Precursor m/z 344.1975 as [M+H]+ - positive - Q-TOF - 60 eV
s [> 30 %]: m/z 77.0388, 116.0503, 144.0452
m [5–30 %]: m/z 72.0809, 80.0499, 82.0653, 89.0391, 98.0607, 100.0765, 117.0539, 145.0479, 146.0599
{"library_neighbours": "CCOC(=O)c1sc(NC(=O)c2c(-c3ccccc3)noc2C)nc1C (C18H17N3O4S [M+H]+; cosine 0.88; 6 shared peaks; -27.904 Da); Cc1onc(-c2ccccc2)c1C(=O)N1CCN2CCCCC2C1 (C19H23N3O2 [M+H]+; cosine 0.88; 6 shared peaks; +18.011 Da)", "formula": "C19H25N3O3", "smiles": "CC(C)CN1CCOC(CNC(=O)c2cc(-c3ccccc3)no2)C1", "name": "N-{[4-(2-methylpropyl)morpholin-2-yl]methyl}-3-phenyl-1,2-oxazole-5-carboxamide"}
